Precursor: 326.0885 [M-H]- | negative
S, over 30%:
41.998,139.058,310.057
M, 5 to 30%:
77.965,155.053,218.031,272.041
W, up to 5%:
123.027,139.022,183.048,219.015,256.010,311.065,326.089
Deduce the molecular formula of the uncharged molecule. C15H21NO3S2. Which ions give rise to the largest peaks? 310.057 C14H16NO3S2-, 272.041 C11H14NO3S2-, 139.058 C8H11S-, 77.965 NO2S-, 41.998 CNO-. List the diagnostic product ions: 41.998 = cyanate. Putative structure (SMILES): CC(C)(C)c1ccc(S(=O)(=O)NC(=O)C2CC=CCC2)s1. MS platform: Orbitrap ID-X. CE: NCE 60%.
